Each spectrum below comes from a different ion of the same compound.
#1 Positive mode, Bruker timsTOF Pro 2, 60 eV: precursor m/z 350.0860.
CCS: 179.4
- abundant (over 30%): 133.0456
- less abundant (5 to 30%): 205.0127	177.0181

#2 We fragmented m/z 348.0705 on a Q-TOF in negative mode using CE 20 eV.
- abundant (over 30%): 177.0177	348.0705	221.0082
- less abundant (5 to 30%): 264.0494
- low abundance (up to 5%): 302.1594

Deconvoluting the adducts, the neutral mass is 349.0787 from 350.0860 as [M+H]+, 349.0778 from 348.0705 as [M-H]-.
Formula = C17H16FNO4S
Fragments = from the [M+H]+ precursor, 205.0127 C11H6FOS+
Name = 2-{4-[5-(4-fluorophenyl)thiophene-2-carbonyl]morpholin-2-yl}acetic acid
Smiles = O=C(O)CC1CN(C(=O)c2ccc(-c3ccc(F)cc3)s2)CCO1
